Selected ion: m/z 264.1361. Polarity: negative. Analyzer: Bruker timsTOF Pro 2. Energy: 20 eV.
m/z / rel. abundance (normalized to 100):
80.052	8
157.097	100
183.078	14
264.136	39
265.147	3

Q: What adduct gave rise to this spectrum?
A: [M-H]-
Q: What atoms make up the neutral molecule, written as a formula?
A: C13H19N3O3
Q: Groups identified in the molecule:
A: amide, methoxy, pyrrolidine
Q: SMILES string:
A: C(=O)(c1cc[nH]c1C)N1CCCC1(COC)C(N)=O
Q: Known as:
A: 2-(methoxymethyl)-1-(2-methyl-1H-pyrrole-3-carbonyl)pyrrolidine-2-carboxamide
